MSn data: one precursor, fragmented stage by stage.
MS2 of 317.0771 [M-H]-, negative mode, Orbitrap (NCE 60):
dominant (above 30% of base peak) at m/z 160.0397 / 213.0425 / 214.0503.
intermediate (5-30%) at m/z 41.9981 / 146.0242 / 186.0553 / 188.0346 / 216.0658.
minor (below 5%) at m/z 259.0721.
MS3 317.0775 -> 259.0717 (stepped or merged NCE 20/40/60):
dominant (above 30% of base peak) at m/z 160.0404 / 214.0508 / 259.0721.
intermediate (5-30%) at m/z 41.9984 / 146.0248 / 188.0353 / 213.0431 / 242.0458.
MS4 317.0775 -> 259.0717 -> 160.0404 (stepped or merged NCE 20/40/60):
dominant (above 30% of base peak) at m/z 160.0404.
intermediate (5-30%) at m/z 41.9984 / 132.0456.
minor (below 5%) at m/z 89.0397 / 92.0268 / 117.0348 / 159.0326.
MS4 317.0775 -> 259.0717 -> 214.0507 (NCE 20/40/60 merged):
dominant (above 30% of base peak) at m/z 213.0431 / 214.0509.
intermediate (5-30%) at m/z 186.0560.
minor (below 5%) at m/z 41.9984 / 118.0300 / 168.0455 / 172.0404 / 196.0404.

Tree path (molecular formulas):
C15H13N2O6- -(C2H2O2)-> C13H11N2O4- -(C4H5NO2)-> C9H6NO2-
C15H13N2O6- -(C2H2O2)-> C13H11N2O4- -(CH3NO)-> C12H8NO3-
{"formula": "C15H14N2O6", "smiles": "O=C(O)COc1cccc2c1CN(C1CCC(=O)NC1=O)C2=O"}
